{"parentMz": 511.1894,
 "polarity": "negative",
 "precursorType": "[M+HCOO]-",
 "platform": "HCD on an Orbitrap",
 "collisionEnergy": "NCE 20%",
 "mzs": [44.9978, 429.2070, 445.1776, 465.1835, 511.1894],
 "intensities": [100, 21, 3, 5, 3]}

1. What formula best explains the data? C25H32ClFO5
2. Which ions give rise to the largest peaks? 465.1835 C25H31ClFO5-, 445.1776 C25H30ClO5-, 429.2070 C25H30FO5-, 44.9978 CHO2-
3. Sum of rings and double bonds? 9
4. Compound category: Steroids and steroid derivatives / Pregnane steroids
5. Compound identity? Clobetasol propionate
6. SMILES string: CCC(=O)OC1(C(=O)CCl)C(C)CC2C3CCC4=CC(=O)C=CC4(C)C3(F)C(O)CC21C
